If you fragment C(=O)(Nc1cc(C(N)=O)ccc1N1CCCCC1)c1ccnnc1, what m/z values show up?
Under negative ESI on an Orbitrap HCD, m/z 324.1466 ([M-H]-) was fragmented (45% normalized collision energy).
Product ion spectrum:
324.1472 53
244.1093 136
123.0197 22
79.0299 786
41.9982 999
